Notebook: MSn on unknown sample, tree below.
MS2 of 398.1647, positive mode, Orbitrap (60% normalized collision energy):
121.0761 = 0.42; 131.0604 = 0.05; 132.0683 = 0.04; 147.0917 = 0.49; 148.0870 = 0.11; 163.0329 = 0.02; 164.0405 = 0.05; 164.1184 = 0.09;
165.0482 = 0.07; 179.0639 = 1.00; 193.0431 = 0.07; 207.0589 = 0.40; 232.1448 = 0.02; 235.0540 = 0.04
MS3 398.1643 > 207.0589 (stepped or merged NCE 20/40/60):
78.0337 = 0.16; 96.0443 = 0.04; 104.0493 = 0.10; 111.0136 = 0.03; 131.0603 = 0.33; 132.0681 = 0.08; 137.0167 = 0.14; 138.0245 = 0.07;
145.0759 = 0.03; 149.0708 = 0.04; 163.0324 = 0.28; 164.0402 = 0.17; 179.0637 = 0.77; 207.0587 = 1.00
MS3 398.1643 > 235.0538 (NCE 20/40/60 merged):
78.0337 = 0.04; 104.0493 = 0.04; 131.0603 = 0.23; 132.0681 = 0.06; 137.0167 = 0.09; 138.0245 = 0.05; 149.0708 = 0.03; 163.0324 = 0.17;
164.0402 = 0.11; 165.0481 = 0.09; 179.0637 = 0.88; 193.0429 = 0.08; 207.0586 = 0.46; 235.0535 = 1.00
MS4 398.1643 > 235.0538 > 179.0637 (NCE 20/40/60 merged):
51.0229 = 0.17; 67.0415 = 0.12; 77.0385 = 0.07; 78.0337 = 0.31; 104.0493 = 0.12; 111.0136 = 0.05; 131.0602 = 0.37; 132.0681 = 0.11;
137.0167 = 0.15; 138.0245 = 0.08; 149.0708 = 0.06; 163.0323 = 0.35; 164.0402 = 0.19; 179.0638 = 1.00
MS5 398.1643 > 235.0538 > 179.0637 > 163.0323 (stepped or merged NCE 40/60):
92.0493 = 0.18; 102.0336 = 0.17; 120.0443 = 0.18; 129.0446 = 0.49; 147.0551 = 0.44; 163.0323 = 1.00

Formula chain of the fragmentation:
C20H24N5O2S+ -(C10H13N3O)-> C10H11N2OS+
C20H24N5O2S+ -(C9H13N3)-> C11H11N2O2S+ -(C2O2)-> C9H11N2S+ -(CH4)-> C8H7N2S+
Ion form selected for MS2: [M+H]+
Anyone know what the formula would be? C20H23N5O2S
Compound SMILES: O=C(CCCN1C(=O)CSc2ncccc21)N1CCN(c2ccccn2)CC1
Library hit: 1-{4-OXO-4-[4-(PYRIDIN-2-YL)PIPERAZIN-1-YL]BUTYL}-1H,2H,3H-PYRIDO[2,3-B][1,4]THIAZIN-2-ONE
